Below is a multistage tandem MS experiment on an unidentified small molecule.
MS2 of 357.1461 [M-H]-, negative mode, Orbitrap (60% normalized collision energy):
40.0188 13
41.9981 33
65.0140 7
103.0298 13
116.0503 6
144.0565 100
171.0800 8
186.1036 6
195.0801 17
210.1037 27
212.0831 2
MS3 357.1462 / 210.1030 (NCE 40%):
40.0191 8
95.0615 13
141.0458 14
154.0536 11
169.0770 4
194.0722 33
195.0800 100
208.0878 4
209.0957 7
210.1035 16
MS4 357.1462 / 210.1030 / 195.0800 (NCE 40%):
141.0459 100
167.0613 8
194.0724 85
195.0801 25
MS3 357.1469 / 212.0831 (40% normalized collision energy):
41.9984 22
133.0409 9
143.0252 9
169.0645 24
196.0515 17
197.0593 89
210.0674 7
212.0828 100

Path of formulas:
C20H17N6O-, minus C8H7N3 gives C12H10N3O-
Write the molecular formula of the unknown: C20H18N6O. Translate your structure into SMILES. Cc1ncn(-c2ccc(NC(=O)c3cc(-c4ccccn4)n[nH]3)cc2)c1C.
